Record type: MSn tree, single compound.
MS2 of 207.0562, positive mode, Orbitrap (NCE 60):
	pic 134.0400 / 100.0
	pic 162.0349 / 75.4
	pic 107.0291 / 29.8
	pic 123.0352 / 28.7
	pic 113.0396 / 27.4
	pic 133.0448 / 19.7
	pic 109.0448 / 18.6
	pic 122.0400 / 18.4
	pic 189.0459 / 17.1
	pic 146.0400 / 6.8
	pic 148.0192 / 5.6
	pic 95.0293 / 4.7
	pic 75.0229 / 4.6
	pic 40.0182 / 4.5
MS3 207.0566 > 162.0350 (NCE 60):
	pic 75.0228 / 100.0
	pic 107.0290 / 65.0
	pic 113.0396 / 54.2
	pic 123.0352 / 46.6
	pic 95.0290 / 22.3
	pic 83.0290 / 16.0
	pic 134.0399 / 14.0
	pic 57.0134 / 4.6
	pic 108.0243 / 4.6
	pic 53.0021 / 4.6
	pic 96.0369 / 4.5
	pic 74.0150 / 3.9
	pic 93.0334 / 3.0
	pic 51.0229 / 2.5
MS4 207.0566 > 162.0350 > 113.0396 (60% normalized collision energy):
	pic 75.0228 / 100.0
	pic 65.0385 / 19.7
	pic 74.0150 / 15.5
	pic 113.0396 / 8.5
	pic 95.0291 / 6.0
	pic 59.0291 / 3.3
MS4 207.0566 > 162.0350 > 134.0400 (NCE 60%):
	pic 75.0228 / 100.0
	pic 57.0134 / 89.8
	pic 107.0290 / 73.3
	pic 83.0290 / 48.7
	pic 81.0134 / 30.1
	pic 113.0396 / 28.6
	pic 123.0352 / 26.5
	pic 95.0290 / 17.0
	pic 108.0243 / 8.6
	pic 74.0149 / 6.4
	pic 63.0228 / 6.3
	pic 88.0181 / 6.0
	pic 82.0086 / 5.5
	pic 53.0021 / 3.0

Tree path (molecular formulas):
C10H8FN2O2+ -(CH3NO)-> C9H5FNO+ -(CO)-> C8H5FN+
1. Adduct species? [M+H]+
2. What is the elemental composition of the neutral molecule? C10H7FN2O2
3. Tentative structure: O=C(O)c1cn[nH]c1-c1ccc(F)cc1
